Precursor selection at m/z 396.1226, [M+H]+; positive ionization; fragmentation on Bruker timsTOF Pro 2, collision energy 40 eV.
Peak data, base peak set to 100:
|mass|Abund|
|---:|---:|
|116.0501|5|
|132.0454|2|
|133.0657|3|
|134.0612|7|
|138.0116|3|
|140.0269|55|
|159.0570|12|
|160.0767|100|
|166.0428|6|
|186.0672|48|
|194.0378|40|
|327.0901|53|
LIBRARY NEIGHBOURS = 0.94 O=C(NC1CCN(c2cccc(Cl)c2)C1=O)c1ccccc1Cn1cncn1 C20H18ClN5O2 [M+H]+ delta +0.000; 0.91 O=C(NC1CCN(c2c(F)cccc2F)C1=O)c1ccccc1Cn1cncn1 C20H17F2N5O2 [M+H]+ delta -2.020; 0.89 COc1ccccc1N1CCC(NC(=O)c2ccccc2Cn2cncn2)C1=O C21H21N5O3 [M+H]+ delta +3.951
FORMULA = C20H18ClN5O2
FRAGMENTS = 327.0901 C18H16ClN2O2+; 194.0378 C10H9ClNO+; 166.0428 C9H9ClN+; 160.0767 C10H10NO+; 140.0269 C7H7ClN+; 134.0612 C8H8NO+; 116.0501 C8H6N+
RDBE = 14
GROUPS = amide, lactam, benzene ring, aryl chloride
SMILES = O=C(NC1CCN(c2ccc(Cl)cc2)C1=O)c1ccccc1Cn1cncn1
